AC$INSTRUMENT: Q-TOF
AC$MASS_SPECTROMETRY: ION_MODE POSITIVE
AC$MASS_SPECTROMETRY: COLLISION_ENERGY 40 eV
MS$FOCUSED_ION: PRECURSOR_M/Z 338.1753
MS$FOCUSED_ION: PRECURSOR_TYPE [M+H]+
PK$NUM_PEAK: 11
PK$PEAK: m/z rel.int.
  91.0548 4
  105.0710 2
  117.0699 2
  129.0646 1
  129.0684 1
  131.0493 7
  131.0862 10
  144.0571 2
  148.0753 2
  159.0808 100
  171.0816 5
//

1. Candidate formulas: C13H25ClFN5O2 (-0.2 ppm), C21H23NO3 (+0.7 ppm), C13H27N3O5S (+2.6 ppm), C15H28ClNO5 (+7.2 ppm); 36 CHNOPSFCl formulas within 10 ppm
2. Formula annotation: C21H23NO3
3. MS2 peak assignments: 159.0808 C11H11O+; 131.0862 C10H11+; 131.0493 C9H7O+; 91.0548 C7H7+
4. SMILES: COCc1cccc(CC(=O)NC(C)c2oc3ccccc3c2C)c1
5. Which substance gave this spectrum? 2-[3-(methoxymethyl)phenyl]-N-[(1S)-1-(3-methyl-1-benzofuran-2-yl)ethyl]acetamide
